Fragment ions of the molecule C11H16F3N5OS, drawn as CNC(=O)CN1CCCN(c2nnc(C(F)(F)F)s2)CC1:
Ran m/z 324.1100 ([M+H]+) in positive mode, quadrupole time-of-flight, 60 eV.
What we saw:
70.065|0.20 (C4H8N+);86.006|0.06;96.006|0.10;100.022|0.09;123.017|0.20;127.033|0.10;152.973|0.30 (C3F3N2S+);169.005|0.10;179.984|0.10 (C4HF3N3S+);182.000|0.88 (C4H3F3N3S+);195.020|0.08 (C6H6F3N2S+);196.016|0.10 (C5H5F3N3S+);208.016|0.16 (C6H5F3N3S+);210.031|0.32 (C6H7F3N3S+);222.031|1.00 (C7H7F3N3S+);236.046|0.07 (C8H9F3N3S+)
Ion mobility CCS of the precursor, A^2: 164.0
